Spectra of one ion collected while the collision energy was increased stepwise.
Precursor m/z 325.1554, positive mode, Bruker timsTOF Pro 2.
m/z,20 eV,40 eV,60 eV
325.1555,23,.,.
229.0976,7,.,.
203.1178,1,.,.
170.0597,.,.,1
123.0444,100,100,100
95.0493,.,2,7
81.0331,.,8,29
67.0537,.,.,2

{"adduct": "[M+H]+", "fragments": "123.0444 C7H7O2+; 81.0331 C5H5O+", "formula": "C19H20N2O3", "smiles": "Cc1cc(C(=O)N2CCC(c3nc4ccccc4o3)CC2)c(C)o1"}
